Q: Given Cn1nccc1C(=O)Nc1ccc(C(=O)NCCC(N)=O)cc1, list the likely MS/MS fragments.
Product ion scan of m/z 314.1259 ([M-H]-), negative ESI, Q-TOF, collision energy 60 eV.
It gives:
# mz int
81.046 100
93.035 9
117.045 22
118.029 87
136.039 12
143.025 25
161.035 29
199.075 37
